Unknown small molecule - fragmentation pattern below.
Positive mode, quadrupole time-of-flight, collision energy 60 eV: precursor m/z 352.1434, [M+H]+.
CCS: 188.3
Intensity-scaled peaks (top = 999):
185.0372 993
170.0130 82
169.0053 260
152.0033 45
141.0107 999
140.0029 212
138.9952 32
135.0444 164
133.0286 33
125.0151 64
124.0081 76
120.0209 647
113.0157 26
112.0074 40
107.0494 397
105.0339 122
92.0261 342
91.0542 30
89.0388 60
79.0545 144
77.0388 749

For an [M+H]+ ion, the uncharged species has mass 352.1434 - 1.0073 = 351.1361 Da.
Taking C17H22ClN3O3 from the 65 candidates at 10 ppm (+3.3 ppm error, RDBE 8).
Fragment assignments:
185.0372 C9H10ClO2+, loss of C8H13N3O
169.0053 C8H6ClO2+, loss of C9H17N3O
141.0107 C7H6ClO+, loss of C10H17N3O2
135.0444 C8H7O2+, loss of C9H16ClN3O
125.0151 C7H6Cl+, loss of C10H17N3O3; chlorobenzyl
124.0081 C7H5Cl+, loss of C10H18N3O3
107.0494 C7H7O+, loss of C10H16ClN3O2; hydroxybenzyl
105.0339 C7H5O+, loss of C10H18ClN3O2
77.0388 C6H5+, loss of C11H18ClN3O3; phenyl
Portions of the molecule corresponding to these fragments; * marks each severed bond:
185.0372 *Cc1cc(Cl)c(OC)c(OC)c1
169.0053 *c1cc(Cl)c(OC)c(OC)c1
135.0444 *c1cc(*)c(OC)c(OC)c1
The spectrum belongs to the C17H22ClN3O3 compound COc1cc(CNc2nnc(CC3CCCC3)o2)cc(Cl)c1OC.
